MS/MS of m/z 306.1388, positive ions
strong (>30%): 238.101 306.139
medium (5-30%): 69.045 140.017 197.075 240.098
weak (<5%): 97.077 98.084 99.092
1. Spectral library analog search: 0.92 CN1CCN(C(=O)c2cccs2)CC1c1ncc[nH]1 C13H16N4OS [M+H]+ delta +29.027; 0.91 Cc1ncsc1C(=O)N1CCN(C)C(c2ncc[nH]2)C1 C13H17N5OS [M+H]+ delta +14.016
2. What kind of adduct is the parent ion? [M+H]+
3. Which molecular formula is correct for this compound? C14H19N5OS
4. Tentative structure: Cc1nc(C)c(C(=O)N2CCN(C)C(c3ncc[nH]3)C2)s1
5. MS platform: Bruker timsTOF Pro 2
6. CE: 20 eV
7. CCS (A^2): 169.2
